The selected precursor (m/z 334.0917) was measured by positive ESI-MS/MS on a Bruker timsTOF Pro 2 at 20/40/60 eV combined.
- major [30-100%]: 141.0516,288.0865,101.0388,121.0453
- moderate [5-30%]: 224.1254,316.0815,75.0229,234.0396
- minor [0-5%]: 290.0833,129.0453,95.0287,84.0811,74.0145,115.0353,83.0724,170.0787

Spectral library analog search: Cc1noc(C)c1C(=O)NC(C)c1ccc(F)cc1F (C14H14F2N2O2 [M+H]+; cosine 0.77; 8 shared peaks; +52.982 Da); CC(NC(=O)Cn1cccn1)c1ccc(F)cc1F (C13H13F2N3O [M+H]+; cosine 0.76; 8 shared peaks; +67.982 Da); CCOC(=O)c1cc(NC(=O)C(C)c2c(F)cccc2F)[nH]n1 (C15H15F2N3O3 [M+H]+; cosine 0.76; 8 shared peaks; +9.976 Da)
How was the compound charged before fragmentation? [M+H]+
What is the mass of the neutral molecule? 333.0846
Which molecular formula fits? C14H17F2NO4S
Enter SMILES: O=C(O)C1CCCN(S(=O)(=O)CCc2c(F)cccc2F)C1
